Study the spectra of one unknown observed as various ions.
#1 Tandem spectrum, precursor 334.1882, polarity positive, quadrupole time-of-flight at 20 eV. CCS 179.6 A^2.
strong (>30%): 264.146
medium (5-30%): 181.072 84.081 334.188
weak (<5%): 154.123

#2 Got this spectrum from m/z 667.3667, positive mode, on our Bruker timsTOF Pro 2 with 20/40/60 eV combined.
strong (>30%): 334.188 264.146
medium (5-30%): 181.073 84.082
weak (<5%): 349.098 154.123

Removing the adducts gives 333.1809 from 334.1882 as [M+H]+; 333.1797 from 667.3667 as [2M+H]+.
Predicted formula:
C16H23N5O3
Annotate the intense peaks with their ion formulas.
from the [M+H]+ precursor, 264.146 C12H18N5O2+; 181.072 C7H9N4O2+; 84.081 C5H10N+
Assigned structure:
CC(C)C(=O)N1CCC(Nc2c(C#N)c(=O)n(C)c(=O)n2C)CC1
